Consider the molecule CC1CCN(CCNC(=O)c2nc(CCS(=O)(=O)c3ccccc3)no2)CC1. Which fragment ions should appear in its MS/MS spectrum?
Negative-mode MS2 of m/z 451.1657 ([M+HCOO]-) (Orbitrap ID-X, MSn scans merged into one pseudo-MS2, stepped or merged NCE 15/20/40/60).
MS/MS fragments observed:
strong (>30%): 41.998 405.160
medium (5-30%): 44.998 63.962 141.001
